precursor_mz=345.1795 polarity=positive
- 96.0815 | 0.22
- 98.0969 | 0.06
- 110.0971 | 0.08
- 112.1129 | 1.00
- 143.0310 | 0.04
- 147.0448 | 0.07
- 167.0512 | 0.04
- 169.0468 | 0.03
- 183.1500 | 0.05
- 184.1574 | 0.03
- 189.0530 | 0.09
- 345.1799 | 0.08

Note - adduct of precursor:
[M+H]+
Empirical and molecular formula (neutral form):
C17H23F3N2O2
Best-matching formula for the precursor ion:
C17H24F3N2O2+
To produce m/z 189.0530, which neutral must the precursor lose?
C8H16N2O
Which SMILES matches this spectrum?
CC(Oc1ccccc1C(F)(F)F)C(=O)NCC1CCN(C)CC1
Which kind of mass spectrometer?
Bruker timsTOF Pro 2
Energy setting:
40 eV
Collision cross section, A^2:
175.3
